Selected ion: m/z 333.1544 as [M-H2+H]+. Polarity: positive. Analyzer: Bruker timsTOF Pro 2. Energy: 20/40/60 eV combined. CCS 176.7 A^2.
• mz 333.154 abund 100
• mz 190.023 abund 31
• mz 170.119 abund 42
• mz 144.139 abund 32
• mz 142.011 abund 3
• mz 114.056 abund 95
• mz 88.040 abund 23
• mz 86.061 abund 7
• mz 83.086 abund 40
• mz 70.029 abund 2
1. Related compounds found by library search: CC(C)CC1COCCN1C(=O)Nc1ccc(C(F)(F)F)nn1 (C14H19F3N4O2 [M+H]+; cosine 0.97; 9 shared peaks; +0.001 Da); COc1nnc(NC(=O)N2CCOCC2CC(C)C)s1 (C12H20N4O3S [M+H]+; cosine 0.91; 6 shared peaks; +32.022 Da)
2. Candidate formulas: C17H23FN4S (+0.1 ppm), C13H26ClF3N2O2 (-2.1 ppm), C16H22N4O4 (-4.0 ppm), C19H24ClFN2 (+4.7 ppm); 34 CHNOPSFCl formulas within 10 ppm
3. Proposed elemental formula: C16H22N4O4
4. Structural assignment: COC(=O)CC(C)C(=O)NCc1c(C)nc2c(c1C)c(=O)[nH]n2C
